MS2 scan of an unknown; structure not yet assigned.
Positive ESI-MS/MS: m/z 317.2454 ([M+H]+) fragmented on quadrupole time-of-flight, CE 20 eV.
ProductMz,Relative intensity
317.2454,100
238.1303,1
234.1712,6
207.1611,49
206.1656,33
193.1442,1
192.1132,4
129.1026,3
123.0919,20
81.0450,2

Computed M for [M+H]+: 317.2454 - 1.0073 = 316.2381
Formula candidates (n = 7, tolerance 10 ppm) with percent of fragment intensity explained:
C14H29FN6O -1.8 ppm, 21%
C17H28N6 +1.8 ppm, 96%
C14H32N6S -8.8 ppm, 18%
We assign C17H28N6, which fits the MS/MS peaks best (+1.8 ppm; RDBE = 7).
Given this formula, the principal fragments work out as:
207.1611 C11H19N4+, loss of C6H10N2
206.1656 C12H20N3+, loss of C5H9N3
123.0919 C7H11N2+, loss of C10H18N4
Structural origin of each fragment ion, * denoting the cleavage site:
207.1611 *CN1CCCCC1c1n[nH]c(C(C)C)n1
206.1656 *C1CCCCN1Cc1nccn1C(C)C
123.0919 *Cc1nccn1C(C)C
The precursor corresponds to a C17H28N6 species with structure CC(C)c1nc(C2CCCCN2Cc2nccn2C(C)C)n[nH]1.
Stereochemistry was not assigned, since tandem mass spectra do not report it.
